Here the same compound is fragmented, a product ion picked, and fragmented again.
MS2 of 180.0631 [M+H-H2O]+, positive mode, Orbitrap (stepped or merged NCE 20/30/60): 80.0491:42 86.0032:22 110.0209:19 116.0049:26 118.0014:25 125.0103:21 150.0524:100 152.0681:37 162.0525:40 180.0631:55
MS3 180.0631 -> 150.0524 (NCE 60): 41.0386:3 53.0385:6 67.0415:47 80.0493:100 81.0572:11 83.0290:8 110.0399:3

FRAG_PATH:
C7H9F3NO+ -(CH2O)-> C6H7F3N+
Formula: C7H10F3NO2
Smiles: O=C(O)C1CCN(CC(F)(F)F)C1
